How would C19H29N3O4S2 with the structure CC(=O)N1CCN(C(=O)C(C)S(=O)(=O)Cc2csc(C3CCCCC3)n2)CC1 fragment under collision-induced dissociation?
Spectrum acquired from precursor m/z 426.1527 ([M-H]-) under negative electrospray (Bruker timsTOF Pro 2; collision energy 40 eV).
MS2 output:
M/Z;I(rel)
298.059;100
208.117;64
127.088;52
183.114;23
234.093;19
142.071;17
63.963;8
